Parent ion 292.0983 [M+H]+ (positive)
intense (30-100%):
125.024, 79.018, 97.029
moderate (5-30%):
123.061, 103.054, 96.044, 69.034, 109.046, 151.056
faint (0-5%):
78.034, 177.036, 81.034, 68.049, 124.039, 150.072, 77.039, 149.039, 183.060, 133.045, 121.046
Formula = C15H14FNO4
Fragments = 125.024 C6H5O3+; 123.061 C8H8F+; 109.046 C7H6F+; 103.054 C8H7+; 97.029 C5H5O2+; 96.044 C5H6NO+; 79.018 C5H3O+; 69.034 C4H5O+
Smiles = O=C(CCc1cccc(F)c1)NCc1ccc(C(=O)O)o1
Instrument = Bruker timsTOF Pro 2
Collision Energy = 40 eV
Ccs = 163.1
